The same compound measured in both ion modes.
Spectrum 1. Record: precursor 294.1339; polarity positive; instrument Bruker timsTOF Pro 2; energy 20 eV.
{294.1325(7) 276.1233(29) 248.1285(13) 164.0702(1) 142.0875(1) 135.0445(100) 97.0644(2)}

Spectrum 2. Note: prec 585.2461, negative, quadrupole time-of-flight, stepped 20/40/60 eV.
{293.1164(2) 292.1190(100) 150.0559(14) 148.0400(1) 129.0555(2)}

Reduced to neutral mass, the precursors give 293.1266 from 294.1339 as [M+H]+, 293.1267 from 585.2461 as [2M-H]-.
Provide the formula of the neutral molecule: C15H19NO5. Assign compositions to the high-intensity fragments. from the [M+H]+ precursor, 276.1233 C15H18NO4+; 248.1285 C14H18NO3+; 135.0445 C8H7O2+. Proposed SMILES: COc1ccccc1C(=O)NCC1(C(=O)O)CCOCC1.
